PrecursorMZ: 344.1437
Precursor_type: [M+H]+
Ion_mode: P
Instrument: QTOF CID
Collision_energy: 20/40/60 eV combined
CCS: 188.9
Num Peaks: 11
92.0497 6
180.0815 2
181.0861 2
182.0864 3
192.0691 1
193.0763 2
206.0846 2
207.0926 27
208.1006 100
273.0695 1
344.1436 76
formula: C18H21N3O2S
groups: sulfonamide; benzene ring; pyridine; imidazole
name: N,N-diethyl-4-{6-methylimidazo[1,2-a]pyridin-2-yl}benzene-1-sulfonamide
smiles: CCN(CC)S(=O)(=O)c1ccc(-c2cn3cc(C)ccc3n2)cc1
